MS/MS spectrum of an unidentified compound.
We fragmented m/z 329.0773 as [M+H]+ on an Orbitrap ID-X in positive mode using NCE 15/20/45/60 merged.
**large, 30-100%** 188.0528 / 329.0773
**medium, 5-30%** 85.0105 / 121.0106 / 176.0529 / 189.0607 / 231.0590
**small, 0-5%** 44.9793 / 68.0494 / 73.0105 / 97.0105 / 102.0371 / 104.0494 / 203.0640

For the [M+H]+ case the neutral comes to 329.0773 - 1.0073 = 328.0700 Da.
Candidates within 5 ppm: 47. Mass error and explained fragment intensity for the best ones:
C17H16N2OS2 -1.2 ppm, 100%
C11H15F3N2O4S -1.3 ppm, 70%
C9H18ClFN6S2 -2.0 ppm, 81%
C14H14F2N2O3S +2.1 ppm, 100%
C10H13FN8S2 +3.5 ppm, 93%
Tied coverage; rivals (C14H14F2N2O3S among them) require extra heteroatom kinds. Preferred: C17H16N2OS2, -1.2 ppm, RDBE 11.
Observed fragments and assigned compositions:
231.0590 C12H11N2OS+, loss of C5H6S
189.0607 C11H11NS+, loss of C6H6NOS
188.0528 C11H10NS+, loss of C6H7NOS
176.0529 C10H10NS+, loss of C7H7NOS
97.0105 C5H5S+, loss of C12H12N2OS
85.0105 C4H5S+, loss of C13H12N2OS
Here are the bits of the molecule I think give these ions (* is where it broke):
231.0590 *C(=O)NCc1sc(-c2ccccc2)nc1C
189.0607 *Cc1sc(-c2ccccc2)nc1C
188.0528 *Cc1sc(-c2ccccc2)nc1C
176.0529 *c1sc(-c2ccccc2)nc1C
Our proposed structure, Cc1nc(-c2ccccc2)sc1CNC(=O)Cc1cccs1, matches the formula C17H16N2OS2.
